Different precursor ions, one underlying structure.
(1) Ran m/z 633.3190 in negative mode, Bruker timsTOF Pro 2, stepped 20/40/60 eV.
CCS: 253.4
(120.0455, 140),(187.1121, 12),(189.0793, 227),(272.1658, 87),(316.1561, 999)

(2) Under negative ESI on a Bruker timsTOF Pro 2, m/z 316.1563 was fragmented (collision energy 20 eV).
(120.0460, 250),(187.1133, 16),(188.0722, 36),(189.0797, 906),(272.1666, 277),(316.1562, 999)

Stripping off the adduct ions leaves 317.1631 from 633.3190 as [2M-H]-; 317.1636 from 316.1563 as [M-H]-.
1. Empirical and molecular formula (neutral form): C18H23NO4
2. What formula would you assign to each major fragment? from the [M-H]- precursor, 272.1666 C17H22NO2-; 189.0797 C11H11NO2-; 188.0722 C11H10NO2-; 120.0460 C7H6NO-
3. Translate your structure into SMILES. O=C(O)C1(C(=O)NCc2ccc(OC3CCCCC3)cc2)CC1
4. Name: 1-({[4-(cyclohexyloxy)phenyl]methyl}carbamoyl)cyclopropane-1-carboxylic acid
